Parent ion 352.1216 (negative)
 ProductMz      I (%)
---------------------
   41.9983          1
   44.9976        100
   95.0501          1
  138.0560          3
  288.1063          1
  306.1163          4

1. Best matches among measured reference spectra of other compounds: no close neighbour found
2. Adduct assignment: [M+HCOO]-
3. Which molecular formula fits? C16H21NO3S
4. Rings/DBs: 7
5. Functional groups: amide, alcohol, furan, thiophene
6. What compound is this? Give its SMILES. Cc1cc(C(=O)NCCC(CCO)c2cccs2)c(C)o1
7. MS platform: Orbitrap ID-X, MSn scans merged into one pseudo-MS2
8. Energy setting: stepped or merged NCE 15/20/40/60
